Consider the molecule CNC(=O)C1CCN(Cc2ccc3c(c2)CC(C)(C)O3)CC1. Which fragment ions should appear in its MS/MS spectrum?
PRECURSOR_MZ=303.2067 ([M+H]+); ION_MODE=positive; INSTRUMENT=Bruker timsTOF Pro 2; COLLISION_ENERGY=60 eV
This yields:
(91.0545,100) C7H7+
(119.0497,71) C8H7O+
(161.0969,51) C11H13O+
(105.0704,15) C8H9+
(133.0656,14) C9H9O+
(128.0626,11) C10H8+
(143.0861,11) C11H11+
(146.0728,4) C10H10O+
(79.0544,3) C6H7+
(133.1017,3) C10H13+
(131.0496,3) C9H7O+
(117.0702,3) C9H9+
(77.0389,3) C6H5+
(115.0545,3) C9H7+
(145.0656,2) C10H9O+
(103.0547,2) C8H7+
